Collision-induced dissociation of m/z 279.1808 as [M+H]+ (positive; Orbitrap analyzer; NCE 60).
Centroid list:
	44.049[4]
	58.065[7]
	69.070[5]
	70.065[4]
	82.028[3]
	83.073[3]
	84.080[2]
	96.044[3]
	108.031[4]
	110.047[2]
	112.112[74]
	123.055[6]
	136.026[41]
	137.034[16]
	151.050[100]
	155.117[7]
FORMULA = C14H22N4O2
SMILES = COc1ccc(NC(=O)NCC2CCN(C)CC2)cn1
